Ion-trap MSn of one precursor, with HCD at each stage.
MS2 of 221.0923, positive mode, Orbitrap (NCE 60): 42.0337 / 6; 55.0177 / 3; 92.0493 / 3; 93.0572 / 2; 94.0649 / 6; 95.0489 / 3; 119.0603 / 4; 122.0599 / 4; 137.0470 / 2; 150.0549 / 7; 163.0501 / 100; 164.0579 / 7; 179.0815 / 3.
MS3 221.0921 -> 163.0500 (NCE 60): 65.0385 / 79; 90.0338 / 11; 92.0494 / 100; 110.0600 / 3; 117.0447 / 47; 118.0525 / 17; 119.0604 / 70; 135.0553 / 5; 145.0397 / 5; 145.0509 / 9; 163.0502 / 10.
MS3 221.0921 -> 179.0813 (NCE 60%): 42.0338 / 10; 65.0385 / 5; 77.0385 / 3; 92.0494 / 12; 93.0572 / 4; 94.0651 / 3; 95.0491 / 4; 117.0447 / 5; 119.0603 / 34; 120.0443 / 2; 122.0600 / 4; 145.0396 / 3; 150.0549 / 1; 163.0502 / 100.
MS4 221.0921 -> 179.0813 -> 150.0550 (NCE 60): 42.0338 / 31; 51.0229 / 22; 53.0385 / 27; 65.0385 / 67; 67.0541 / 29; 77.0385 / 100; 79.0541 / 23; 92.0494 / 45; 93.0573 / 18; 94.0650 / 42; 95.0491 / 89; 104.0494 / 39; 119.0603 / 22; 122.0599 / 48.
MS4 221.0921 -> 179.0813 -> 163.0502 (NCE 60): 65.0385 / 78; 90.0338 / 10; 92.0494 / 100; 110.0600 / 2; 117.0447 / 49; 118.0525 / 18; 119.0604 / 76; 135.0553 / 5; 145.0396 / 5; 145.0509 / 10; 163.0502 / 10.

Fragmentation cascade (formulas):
C11H13N2O3+ -(C3H6O)-> C8H7N2O2+
C11H13N2O3+ -(C2H2O)-> C9H11N2O2+ -(CH3N)-> C8H8NO2+
C11H13N2O3+ -(C2H2O)-> C9H11N2O2+ -(CH4)-> C8H7N2O2+
What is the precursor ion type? [M+H]+. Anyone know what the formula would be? C11H12N2O3. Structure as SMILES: C1(=O)CCN(C)c2ccc(C(=O)O)cc2N1.
